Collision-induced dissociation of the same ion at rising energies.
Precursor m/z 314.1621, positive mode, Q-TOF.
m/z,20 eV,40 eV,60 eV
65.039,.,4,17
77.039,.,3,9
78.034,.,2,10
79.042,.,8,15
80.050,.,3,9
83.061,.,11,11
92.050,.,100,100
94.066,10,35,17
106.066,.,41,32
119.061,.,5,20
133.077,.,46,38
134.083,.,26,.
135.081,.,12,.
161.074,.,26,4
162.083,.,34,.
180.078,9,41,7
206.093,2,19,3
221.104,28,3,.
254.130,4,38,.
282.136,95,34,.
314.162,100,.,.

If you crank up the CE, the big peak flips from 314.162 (C16H20N5O2+) to 92.050 (C6H6N+).
Which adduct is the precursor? [M+H]+. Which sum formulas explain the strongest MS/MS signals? 282.136 C15H16N5O+, 221.104 C10H13N4O2+, 206.093 C10H12N3O2+, 180.078 C8H10N3O2+, 134.083 C8H10N2+, 133.077 C8H9N2+, 119.061 C7H7N2+, 106.066 C7H8N+. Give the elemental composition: C16H19N5O2. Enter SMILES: O(C)C(=O)c1ccc(N2CCN(Cc3cccnc3)CC2)nn1.
